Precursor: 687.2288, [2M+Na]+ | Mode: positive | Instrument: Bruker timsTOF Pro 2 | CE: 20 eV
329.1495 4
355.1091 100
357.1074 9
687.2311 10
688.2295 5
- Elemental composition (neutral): C17H20N2O3S
- Precursor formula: C34H40N4NaO6S2+
